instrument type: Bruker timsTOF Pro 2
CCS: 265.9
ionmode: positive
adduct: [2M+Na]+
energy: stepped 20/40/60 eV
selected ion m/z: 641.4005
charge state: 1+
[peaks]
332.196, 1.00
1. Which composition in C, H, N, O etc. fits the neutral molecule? C16H27N3O3
2. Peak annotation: 332.196 C16H27N3NaO3+
3. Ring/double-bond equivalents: 5
